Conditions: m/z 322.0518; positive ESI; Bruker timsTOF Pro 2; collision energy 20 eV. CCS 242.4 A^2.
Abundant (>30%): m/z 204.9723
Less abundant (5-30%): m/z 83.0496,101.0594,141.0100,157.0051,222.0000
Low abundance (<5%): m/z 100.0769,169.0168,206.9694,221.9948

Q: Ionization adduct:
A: [M+H]+
Q: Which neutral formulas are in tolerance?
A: C12H16ClNO5S (+2.3 ppm), C8H6F3N7O4 (+3.7 ppm), C10H13Cl2F4N3 (+7.0 ppm); 79 CHNOPSFCl formulas within 10 ppm
Q: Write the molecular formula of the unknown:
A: C12H16ClNO5S
Q: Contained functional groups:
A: alcohol; methoxy; sulfonamide; benzene ring; aryl chloride
Q: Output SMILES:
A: COc1ccc(S(=O)(=O)NC2CC(O)C(O)C2)cc1Cl
